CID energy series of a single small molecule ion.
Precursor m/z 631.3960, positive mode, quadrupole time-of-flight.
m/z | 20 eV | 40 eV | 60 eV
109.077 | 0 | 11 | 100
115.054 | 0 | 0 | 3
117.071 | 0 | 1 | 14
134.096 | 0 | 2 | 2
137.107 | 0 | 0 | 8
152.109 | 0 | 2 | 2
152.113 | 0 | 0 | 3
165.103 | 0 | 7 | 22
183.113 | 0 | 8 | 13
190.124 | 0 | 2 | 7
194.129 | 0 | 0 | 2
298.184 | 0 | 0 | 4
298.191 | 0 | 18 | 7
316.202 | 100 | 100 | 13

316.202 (C18H26N3O2+) rules the low-energy spectrum, and 109.077 (C6H9N2+) rules the high-energy one.
What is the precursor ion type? [2M+H]+. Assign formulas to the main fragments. 316.202 C18H26N3O2+, 298.191 C18H24N3O+, 165.103 C9H13N2O+, 117.071 C9H9+, 109.077 C6H9N2+. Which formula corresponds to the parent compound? C18H25N3O2. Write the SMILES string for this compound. Cc1n[nH]c(C)c1CC(C)C(=O)NCC(O)Cc1ccccc1.
